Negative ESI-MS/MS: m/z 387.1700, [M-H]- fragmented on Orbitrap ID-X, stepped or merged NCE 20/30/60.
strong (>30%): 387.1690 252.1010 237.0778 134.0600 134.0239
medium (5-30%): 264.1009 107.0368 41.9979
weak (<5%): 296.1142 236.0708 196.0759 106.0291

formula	C24H24N2O3
smiles	O(C)c1ccc(NC(=O)C(Cc2ccccc2)NC(=O)c2ccc(C)cc2)cc1
